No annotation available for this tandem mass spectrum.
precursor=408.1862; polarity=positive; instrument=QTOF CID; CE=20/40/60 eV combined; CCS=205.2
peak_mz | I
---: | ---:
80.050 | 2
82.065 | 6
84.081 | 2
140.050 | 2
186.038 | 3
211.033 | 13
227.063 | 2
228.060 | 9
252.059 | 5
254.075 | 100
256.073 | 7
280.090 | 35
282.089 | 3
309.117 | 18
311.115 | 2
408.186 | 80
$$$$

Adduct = [M+H]+
Neutral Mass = 407.1780
Fragments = 309.117 C17H17N4S+, 280.090 C16H14N3S+, 254.075 C14H12N3S+, 252.059 C14H10N3S+, 228.060 C12H10N3S+, 211.033 C12H7N2S+, 82.065 C5H8N+
Formula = C22H25N5OS
Smiles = O=C(CN1CCN(c2ncnc3sc(-c4ccccc4)cc23)CC1)N1CCCC1
